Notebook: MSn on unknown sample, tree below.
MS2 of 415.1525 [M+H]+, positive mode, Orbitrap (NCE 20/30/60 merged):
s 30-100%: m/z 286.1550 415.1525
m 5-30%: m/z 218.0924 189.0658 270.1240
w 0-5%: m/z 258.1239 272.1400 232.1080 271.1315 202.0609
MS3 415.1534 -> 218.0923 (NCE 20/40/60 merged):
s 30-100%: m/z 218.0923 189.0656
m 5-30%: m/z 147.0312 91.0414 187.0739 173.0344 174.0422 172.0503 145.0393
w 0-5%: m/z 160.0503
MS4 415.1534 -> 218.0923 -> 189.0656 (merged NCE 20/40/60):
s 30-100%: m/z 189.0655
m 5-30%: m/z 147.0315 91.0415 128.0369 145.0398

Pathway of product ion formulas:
C21H24ClN4O3+ -(C10H12ClNO)-> C11H12N3O2+ -(CH3N)-> C10H9N2O2+
1. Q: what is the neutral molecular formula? C21H23ClN4O3
2. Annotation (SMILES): COc1cc2ncnc(N3CCC(COc4ccncc4Cl)CC3)c2cc1OC
3. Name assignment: 4-(4-{[(3-chloropyridin-4-yl)oxy]methyl}piperidin-1-yl)-6,7-dimethoxyquinazoline
